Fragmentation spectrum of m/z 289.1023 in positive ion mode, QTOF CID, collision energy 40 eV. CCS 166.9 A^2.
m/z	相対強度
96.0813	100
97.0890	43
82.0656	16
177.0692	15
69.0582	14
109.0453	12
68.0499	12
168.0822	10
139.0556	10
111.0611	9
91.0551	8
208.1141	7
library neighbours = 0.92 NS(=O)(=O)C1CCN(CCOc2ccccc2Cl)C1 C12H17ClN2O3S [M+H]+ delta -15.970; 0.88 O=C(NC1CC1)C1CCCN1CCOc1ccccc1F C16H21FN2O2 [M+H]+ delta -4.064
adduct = [M+H]+
formula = C12H17FN2O3S
fragments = 97.0890 C6H11N+, 96.0813 C6H10N+, 82.0656 C5H8N+
smiles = NS(=O)(=O)C1CCN(CCOc2ccc(F)cc2)C1
name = 1-[2-(4-fluorophenoxy)ethyl]pyrrolidine-3-sulfonamide
